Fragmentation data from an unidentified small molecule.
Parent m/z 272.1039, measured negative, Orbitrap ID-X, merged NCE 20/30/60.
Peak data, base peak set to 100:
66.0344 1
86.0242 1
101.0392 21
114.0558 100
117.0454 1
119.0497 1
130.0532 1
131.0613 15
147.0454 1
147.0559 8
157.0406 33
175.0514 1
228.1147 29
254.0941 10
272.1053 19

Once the [M-H]- adduct is accounted for, M = 272.1039 + 1.0073 = 273.1112 Da.
Against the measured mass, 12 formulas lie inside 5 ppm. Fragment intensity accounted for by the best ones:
C14H15N3O3 -0.6 ppm, 100%
C6H17ClFN7O2 -1.7 ppm, 99%
C8H16N7O2P +3.2 ppm, 82%
C7H21ClN5O2P -3.5 ppm, 74%
C11H16FN3O4 -4.8 ppm, 85%
Since C14H15N3O3 explains more fragment intensity than any rival, it was chosen (-0.6 ppm, RDBE 9).
Given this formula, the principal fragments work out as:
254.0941 C14H12N3O2-, loss of water (H2O)
228.1147 C13H14N3O-, loss of carbon dioxide (CO2)
157.0406 C9H5N2O-, loss of C5H9NO2
131.0613 C8H7N2-, loss of C6H7NO3
114.0558 C5H8NO2-, loss of C9H6N2O
What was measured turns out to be O=C(O)C1CCCN1C(=O)Cc1[nH]nc2ccccc12, i.e. C14H15N3O3.
